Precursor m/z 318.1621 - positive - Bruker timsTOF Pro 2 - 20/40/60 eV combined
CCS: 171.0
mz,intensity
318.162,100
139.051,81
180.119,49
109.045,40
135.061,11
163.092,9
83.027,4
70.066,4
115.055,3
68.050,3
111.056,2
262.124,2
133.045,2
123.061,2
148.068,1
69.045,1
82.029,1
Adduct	[M+H]+
Diagnostic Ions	109.045 = fluorobenzyl; 70.066 = pyrrolinium (proline/pyrrolidine immonium)
Formula	C17H20FN3O2
Groups	amide; benzene ring; pyrrolidine; aryl fluoride
Smiles	C1CCC(Cc2cccc(F)c2)N1C(=O)CCc1nc(C)no1
